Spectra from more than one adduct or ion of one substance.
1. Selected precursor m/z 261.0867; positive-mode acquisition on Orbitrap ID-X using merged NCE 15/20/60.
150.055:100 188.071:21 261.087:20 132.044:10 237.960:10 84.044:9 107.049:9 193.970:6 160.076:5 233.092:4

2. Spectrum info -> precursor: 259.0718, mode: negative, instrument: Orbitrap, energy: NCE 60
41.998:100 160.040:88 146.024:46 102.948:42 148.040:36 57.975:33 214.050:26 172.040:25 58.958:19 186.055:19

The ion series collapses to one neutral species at 260.0794 from 261.0867 as [M+H]+; 260.0791 from 259.0718 as [M-H]-.
{"formula": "C13H12N2O4", "fragments": "from the [M-H]- precursor, 214.050 C12H8NO3-, 160.040 C9H6NO2-, 148.040 C8H6NO2-, 146.024 C8H4NO2-, 41.998 CNO-", "smiles": "O=C1CCC(N2Cc3ccc(O)cc3C2=O)C(=O)N1", "name": "3-(6-hydroxy-1-oxoisoindolin-2-yl)piperidine-2,6-dione"}
